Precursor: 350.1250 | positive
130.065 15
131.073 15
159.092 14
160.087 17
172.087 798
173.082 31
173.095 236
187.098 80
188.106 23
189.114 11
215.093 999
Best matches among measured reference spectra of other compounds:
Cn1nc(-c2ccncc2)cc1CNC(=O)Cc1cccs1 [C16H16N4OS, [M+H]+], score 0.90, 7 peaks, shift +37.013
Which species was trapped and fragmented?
[M+H]+
Top-ranked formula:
C18H15N5O3
Proposed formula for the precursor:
C18H16N5O3+
Notes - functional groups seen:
amide, pyridine, furan, pyrazole
Structure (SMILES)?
Cn1nc(-c2ccncc2)cc1CNC(=O)c1cc(-c2ccco2)on1
MS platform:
Orbitrap ID-X
Collision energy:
NCE 60%
